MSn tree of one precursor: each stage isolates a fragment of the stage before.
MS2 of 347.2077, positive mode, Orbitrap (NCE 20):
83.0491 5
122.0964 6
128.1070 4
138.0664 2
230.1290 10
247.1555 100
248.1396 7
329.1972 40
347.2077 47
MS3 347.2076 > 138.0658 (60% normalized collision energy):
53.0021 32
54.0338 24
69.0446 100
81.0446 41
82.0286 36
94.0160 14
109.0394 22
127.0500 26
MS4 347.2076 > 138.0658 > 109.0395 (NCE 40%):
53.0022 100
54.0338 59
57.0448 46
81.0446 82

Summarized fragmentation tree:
C18H27N4O3+ -(C12H19NO2)-> C6H8N3O+ -(CH3N)-> C5H5N2O+
- Adduct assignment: [M+H]+
- Chemical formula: C18H26N4O3
- Write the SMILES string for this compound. COc1ccnc(NCC23CC(NC(=O)C4CC4C)(C2)C(C)(C)O3)n1
